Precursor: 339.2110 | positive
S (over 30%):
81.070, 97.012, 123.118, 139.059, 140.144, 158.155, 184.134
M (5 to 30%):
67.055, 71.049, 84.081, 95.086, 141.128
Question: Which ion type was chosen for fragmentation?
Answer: [M+H]+
Question: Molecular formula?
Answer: C18H30N2O2S
Question: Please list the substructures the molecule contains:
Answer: alcohol, urea, pyrrolidine, thiophene
Question: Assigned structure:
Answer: CC(C)CC1(CO)CCCN1C(=O)NCC(C)(C)c1cccs1
Question: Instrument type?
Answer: Bruker timsTOF Pro 2
Question: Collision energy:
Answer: 40 eV
Question: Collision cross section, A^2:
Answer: 181.1
